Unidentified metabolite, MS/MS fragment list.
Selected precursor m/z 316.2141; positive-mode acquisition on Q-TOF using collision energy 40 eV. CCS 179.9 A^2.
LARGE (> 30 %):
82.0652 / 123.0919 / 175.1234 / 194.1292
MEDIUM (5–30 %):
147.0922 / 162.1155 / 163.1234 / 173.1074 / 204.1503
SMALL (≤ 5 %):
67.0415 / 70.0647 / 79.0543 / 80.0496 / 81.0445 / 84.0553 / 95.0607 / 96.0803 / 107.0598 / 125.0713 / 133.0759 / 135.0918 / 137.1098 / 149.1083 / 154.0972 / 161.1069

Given [M+H]+, one obtains M = 316.2141 - 1.0073 = 315.2068 Da.
For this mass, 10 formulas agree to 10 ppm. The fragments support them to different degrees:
C14H26FN5O2 -0.7 ppm, 82%
C15H30N3O2P -2.3 ppm, 82%
C17H25N5O +2.9 ppm, 99%
Formula C17H25N5O matches the most product ion signal (+2.9 ppm, 8 rings plus double bonds).
Breaking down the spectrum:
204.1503 C12H18N3+, loss of C5H8N2O
194.1292 C10H16N3O+, loss of C7H10N2
175.1234 C11H15N2+, loss of C6H11N3O
163.1234 C10H15N2+, loss of C7H11N3O
162.1155 C10H14N2+, loss of C7H12N3O
123.0919 C7H11N2+, loss of C10H15N3O
82.0652 C5H8N+, loss of C12H18N4O
Candidate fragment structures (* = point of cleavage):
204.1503 *CN1CCCC1c1nc2c([nH]1)CCCC2
194.1292 *C1CCCN1Cc1noc(CCC)n1
175.1234 *CCCC(*)c1nc2c([nH]1)CCCC2
163.1234 *CCC(*)c1nc2c([nH]1)CCCC2
The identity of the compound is CCCc1nc(CN2CCCC2c2nc3c([nH]2)CCCC3)no1, formula C17H25N5O.
Other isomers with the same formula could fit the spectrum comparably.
